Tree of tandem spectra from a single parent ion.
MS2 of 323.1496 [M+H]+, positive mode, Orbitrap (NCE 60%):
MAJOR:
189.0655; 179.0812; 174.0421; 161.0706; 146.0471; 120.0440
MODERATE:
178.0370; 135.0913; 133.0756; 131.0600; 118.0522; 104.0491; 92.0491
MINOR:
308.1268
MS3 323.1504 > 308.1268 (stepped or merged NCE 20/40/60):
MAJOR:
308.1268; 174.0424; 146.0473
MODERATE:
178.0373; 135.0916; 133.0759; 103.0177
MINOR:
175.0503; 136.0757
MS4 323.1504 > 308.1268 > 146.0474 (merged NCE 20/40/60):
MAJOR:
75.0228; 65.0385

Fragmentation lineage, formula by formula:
C18H19N4O2+ -(CH3)-> C17H16N4O2+ -(C9H10N2O)-> C8H6N2O+
Question: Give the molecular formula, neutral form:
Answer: C18H18N4O2
Question: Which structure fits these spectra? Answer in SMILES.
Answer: COc1c2ccc(C(=O)N3CCCc4cnccc43)cc2nn1C
